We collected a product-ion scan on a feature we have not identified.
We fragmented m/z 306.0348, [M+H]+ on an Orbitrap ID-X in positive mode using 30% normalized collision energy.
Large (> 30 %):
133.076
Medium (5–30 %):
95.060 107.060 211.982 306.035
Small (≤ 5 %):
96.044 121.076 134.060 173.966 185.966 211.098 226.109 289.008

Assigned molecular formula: C12H12BrN5. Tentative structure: Brc1cnc(NC2CN(c3ccccn3)C2)nc1. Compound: 5-bromo-n-[1-(pyridin-2-yl)azetidin-3-yl]pyrimidin-2-amine.
